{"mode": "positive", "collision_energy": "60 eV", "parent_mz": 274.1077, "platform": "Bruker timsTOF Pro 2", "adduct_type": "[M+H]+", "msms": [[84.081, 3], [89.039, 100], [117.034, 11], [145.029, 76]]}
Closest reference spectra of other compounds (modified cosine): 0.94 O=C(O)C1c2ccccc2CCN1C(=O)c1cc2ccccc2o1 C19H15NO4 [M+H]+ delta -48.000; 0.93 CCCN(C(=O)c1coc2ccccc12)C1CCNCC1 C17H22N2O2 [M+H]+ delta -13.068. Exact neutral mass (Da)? 273.1001. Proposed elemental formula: C15H15NO4. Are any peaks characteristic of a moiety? 84.081 = tetrahydropyridinium (piperidine type). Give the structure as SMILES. O=C(O)C1CCCCN1C(=O)c1coc2ccccc12.
